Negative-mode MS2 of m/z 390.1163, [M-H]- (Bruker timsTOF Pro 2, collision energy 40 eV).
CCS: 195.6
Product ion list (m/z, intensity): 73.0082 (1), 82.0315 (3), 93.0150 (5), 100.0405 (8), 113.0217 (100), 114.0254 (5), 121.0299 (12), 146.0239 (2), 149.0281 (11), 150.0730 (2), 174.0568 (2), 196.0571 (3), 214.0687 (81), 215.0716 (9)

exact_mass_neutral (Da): 391.1231
State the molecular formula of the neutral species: C20H19F2NO5
Canonical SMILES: O=C(O)CCN(Cc1cccc(F)c1F)C(=O)Cc1ccc2c(c1)OCCO2
